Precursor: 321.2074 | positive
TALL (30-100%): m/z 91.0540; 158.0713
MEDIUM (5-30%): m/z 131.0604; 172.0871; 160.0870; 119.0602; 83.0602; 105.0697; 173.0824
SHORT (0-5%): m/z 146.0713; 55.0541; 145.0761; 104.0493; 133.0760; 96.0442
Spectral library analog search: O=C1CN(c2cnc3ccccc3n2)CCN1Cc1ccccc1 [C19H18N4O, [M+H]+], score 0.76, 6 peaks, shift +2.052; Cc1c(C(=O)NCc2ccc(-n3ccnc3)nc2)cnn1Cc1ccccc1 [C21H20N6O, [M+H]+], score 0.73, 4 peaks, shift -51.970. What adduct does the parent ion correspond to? [M+H]+. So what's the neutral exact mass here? 320.2001. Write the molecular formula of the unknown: C20H24N4. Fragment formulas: 172.0871 C10H10N3+, 160.0870 C9H10N3+, 158.0713 C9H8N3+, 91.0540 C7H7+, 83.0602 C4H7N2+. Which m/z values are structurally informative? 91.0540 = benzyl/tropylium. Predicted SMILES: Cc1nccn1-c1ncccc1CNC(c1ccccc1)C(C)C. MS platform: Orbitrap ID-X. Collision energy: 60% (normalized).
